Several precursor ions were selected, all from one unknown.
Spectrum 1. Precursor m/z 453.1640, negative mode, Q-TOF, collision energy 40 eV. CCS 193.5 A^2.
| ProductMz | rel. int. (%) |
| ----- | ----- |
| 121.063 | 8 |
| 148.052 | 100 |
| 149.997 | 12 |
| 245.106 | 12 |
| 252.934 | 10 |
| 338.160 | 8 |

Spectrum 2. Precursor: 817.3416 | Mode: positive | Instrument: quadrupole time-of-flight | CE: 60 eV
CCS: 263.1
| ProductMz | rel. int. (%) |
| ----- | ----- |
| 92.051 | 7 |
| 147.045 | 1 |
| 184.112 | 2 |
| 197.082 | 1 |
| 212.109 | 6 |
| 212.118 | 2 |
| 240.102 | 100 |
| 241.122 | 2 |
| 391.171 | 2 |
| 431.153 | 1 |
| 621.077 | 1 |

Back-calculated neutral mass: 408.1658 from 453.1640 as [M+HCOO]-; 408.1672 from 817.3416 as [2M+H]+.
{"formula": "C21H23F3N2O3", "fragments": "from the [2M+H]+ precursor, 240.102 C15H14NO2+", "smiles": "Cc1cc(C(=O)N2CCCC2C(O)C(F)(F)F)cc(C)c1OCc1cccnc1", "name": "1-(1-{3,5-dimethyl-4-[(pyridin-3-yl)methoxy]benzoyl}pyrrolidin-2-yl)-2,2,2-trifluoroethan-1-ol"}
